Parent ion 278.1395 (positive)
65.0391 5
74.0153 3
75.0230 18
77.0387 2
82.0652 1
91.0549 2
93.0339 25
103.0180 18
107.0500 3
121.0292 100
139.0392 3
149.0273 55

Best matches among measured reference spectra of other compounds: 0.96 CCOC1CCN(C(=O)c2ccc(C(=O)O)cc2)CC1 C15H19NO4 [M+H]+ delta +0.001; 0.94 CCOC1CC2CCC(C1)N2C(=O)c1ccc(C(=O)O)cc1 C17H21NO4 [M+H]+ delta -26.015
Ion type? [M+H]+
Molecular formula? C15H19NO4
Major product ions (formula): 121.0292 C7H5O2+; 103.0180 C7H3O+; 93.0339 C6H5O+; 75.0230 C6H3+; 65.0391 C5H5+
Characteristic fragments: 77.0387 = phenyl
Rings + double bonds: 7
2D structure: CC1CN(C(=O)c2ccc(C(=O)O)cc2)CC(C)(C)O1
Instrument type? Bruker timsTOF Pro 2
Collision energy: 60 eV
CCS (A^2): 167.2
